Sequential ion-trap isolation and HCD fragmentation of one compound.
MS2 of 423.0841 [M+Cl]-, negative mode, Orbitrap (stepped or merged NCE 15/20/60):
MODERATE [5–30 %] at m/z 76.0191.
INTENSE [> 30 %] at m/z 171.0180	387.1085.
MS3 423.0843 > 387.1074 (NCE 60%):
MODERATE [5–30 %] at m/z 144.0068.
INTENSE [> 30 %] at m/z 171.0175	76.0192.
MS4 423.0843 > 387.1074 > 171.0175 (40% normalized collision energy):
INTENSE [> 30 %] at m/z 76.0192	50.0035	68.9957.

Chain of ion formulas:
C19H15ClF3N4O2- -(ClH)-> C19H14F3N4O2- -(C12H12N2O2)-> C7H2F3N2-
Best-fit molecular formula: C19H15F3N4O2
Please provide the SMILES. O=C1CCCN1Cc1cccc(NC(=O)c2cnc(C(F)(F)F)c(C#N)c2)c1
